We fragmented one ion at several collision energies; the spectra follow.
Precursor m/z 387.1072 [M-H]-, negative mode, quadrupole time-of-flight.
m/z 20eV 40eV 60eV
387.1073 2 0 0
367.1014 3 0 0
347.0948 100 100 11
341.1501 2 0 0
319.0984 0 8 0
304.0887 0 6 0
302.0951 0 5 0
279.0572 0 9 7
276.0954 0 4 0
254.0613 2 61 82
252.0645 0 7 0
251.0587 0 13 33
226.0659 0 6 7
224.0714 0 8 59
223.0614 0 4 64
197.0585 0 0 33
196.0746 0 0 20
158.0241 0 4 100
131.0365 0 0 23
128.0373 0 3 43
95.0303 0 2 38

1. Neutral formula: C19H15F3N4O2
2. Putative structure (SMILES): Cc1[nH]nc(C(F)F)c1NC(=O)c1cccc(NC(=O)c2ccc(F)cc2)c1
